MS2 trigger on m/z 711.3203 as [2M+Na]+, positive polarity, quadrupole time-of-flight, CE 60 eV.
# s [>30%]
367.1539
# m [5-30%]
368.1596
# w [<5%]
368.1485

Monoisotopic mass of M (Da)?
344.1649
What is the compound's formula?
C18H21FN4O2
Assign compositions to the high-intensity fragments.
367.1539 C18H21FN4NaO2+
